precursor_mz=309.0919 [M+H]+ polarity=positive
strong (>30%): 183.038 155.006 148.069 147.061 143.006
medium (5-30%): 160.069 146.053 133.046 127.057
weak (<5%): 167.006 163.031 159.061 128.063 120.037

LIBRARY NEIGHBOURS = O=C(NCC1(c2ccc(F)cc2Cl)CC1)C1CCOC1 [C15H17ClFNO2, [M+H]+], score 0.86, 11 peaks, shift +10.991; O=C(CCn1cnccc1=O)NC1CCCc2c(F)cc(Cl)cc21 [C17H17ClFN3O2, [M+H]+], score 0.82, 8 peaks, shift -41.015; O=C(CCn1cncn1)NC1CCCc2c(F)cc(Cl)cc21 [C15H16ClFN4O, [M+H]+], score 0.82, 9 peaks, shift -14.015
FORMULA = C14H14ClFN4O
FRAGMENTS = 183.038 C10H9ClF+, 155.006 C8H5ClF+, 148.069 C10H9F+, 147.061 C10H8F+, 146.053 C10H7F+, 143.006 C7H5ClF+, 133.046 C9H6F+
SMILES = O=C(Cn1ccnn1)NCC1(c2ccc(F)cc2Cl)CC1
INSTRUMENT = Bruker timsTOF Pro 2
COLLISION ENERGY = 40 eV
CCS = 169.5
